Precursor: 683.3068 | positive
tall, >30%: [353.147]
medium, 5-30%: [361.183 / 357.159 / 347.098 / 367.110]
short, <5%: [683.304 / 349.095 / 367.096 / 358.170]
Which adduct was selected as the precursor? [2M+Na]+
Top-ranked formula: C18H22N2O4
MS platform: Bruker timsTOF Pro 2
Energy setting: 20 eV
CCS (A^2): 252.0
